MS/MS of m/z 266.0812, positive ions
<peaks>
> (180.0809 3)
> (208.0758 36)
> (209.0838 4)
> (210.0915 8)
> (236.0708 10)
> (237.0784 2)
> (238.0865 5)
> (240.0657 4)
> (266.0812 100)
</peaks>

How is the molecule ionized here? [M]+. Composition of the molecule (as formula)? C16H12NO3+. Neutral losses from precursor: CH2O (formaldehyde) to 236.0708. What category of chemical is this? Organoheterocyclic compounds / Quinolines and derivatives. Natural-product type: Alkaloids / Tyrosine alkaloids. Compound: Ungeremine. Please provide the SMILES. c1c2c(cc3c1c[n+]1c4c(cc(O)cc34)CC1)OCO2. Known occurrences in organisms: Crinum asiaticum, Pancratium maritimum and 2 more. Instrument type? Orbitrap ID-X. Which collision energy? NCE 60%.
